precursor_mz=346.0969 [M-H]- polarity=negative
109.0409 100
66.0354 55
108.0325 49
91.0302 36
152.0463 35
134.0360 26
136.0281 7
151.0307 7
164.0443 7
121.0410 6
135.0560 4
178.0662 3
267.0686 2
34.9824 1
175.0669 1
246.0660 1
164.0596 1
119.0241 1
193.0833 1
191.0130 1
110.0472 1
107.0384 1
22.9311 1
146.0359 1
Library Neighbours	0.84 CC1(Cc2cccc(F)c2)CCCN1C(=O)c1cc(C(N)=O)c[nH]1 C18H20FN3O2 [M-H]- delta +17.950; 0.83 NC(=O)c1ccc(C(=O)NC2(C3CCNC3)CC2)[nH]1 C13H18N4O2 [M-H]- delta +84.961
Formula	C17H18ClN3O3
Groups	amide; alcohol; benzene ring; pyrrolidine; aryl chloride
Name	5-[(3R,4S)-3-(4-chlorophenyl)-4-(hydroxymethyl)pyrrolidine-1-carbonyl]-1H-pyrrole-3-carboxamide
Smiles	NC(=O)c1c[nH]c(C(=O)N2CC(CO)C(c3ccc(Cl)cc3)C2)c1
Instrument	Bruker timsTOF Pro 2
Collision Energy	60 eV
Ccs	185.1
